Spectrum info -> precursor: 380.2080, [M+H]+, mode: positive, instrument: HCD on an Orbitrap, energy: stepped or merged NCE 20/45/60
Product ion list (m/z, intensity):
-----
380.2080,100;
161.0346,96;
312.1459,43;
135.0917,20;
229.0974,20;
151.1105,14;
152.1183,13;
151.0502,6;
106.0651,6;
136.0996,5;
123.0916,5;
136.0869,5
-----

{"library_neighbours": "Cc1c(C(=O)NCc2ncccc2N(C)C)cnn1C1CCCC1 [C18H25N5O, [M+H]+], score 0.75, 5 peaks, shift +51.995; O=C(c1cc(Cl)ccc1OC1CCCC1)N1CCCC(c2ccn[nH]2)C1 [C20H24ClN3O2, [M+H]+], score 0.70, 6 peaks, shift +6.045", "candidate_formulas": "C17H30FNO7 (+0.2 ppm), C21H25N5O2 (-0.3 ppm), C12H27FN9O2P (-0.6 ppm), C13H27ClFN9O (-1.0 ppm), C18H26FN5O3 (-3.3 ppm); 21 CHNOPSFCl formulas within 5 ppm", "formula": "C21H25N5O2", "precursor_ion": "C21H26N5O2+", "fragments": "312.1459 C16H18N5O2+; 229.0974 C13H13N2O2+; 161.0346 C8H5N2O2+; 152.1183 C8H14N3+; 151.1105 C8H13N3+; 136.0996 C8H12N2+; 135.0917 C8H11N2+; 106.0651 C7H8N+", "rdbe": "12", "smiles": "CN(C)c1cc(CNC(=O)c2ccc3c(c2)[nH]c(=O)n3C2CCCC2)ccn1"}
